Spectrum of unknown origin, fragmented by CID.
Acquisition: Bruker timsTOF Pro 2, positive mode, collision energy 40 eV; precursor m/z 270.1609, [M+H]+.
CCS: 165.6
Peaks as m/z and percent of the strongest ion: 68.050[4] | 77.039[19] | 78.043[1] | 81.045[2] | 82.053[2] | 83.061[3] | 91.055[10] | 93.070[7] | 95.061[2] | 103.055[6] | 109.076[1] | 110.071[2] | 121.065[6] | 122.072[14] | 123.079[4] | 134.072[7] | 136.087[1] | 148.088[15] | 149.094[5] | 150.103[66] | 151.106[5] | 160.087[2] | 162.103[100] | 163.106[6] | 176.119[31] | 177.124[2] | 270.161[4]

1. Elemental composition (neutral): C16H19N3O
2. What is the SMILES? c1ccc(OCCn2nc(C3CC3)nc2C2CC2)cc1
3. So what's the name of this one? 3,5-dicyclopropyl-1-(2-phenoxyethyl)-1H-1,2,4-triazole
